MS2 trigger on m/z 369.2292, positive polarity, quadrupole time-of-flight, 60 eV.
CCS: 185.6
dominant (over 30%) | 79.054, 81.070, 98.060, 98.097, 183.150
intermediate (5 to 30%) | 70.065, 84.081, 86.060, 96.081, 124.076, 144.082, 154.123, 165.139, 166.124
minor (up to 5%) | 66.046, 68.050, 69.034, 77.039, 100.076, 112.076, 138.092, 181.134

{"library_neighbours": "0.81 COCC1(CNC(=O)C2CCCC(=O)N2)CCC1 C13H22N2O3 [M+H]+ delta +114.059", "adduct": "[M+H]+", "formula": "C21H28N4O2", "fragments": "98.097 C6H12N+, 98.060 C5H8NO+, 81.070 C6H9+", "diagnostic_ions": "84.081 = tetrahydropyridinium (piperidine type), 70.065 = pyrrolinium (proline/pyrrolidine immonium)", "rdbe": "10", "groups": "lactam; urea; benzene ring; indole; piperidine", "smiles": "O=C1CCCN1CC1CCCCN1C(=O)NCCc1ccc2[nH]ccc2c1", "name": "N-[2-(1H-indol-5-yl)ethyl]-2-[(2-oxopyrrolidin-1-yl)methyl]piperidine-1-carboxamide"}
